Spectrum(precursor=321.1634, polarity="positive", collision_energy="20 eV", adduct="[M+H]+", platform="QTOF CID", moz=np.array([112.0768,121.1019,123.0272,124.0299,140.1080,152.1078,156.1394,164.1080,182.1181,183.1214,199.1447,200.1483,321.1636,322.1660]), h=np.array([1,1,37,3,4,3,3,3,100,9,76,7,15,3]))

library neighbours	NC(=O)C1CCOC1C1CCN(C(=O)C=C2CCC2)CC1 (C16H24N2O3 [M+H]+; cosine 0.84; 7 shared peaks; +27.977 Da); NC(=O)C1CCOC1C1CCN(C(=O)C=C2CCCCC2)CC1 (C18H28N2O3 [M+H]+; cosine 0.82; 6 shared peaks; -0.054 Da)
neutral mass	320.1558
formula	C17H24N2O2S
precursor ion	C17H25N2O2S+
fragments	199.1447 C10H19N2O2+, 182.1181 C10H16NO2+, 152.1078 C9H14NO+, 140.1080 C8H14NO+, 123.0272 C7H7S+
smiles	O=C(NC1CC1c1ccsc1)N1CCC2(CCOCC2)CC1
